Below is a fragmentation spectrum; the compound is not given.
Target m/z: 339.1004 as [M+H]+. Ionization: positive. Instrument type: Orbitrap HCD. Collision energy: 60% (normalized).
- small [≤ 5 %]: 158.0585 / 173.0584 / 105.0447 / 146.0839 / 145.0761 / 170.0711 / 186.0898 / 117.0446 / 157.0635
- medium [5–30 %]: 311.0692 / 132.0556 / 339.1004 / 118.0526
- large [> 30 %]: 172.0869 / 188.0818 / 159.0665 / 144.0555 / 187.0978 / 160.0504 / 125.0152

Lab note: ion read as [M+H]+, so M = 339.1004 - 1.0073 = 338.0931 Da.
Taking C18H15ClN4O from the 47 candidates at 5 ppm (-0.9 ppm error, RDBE 13).
Going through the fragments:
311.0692 C16H12ClN4O+, loss of ethylene (C2H4)
187.0978 C10H11N4+, loss of C8H5ClO
159.0665 C8H7N4+, loss of C10H9ClO
158.0585 C8H6N4+, loss of C10H10ClO
125.0152 C7H6Cl+, loss of C11H10N4O; chlorobenzyl
118.0526 C7H6N2+, loss of C11H10ClN2O
Substructure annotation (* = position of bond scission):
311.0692 *n1cnc2ccc(-c3noc(Cc4ccc(Cl)cc4)n3)cc21
125.0152 *Cc1ccc(Cl)cc1
118.0526 *c1ccc2ncn(*)c2c1
The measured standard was 6-{5-[(4-CHLOROPHENYL)METHYL]-1,2,4-OXADIAZOL-3-YL}-1-ETHYL-1H-1,3-BENZODIAZOLE (C18H15ClN4O), SMILES CCn1cnc2ccc(-c3noc(Cc4ccc(Cl)cc4)n3)cc21.
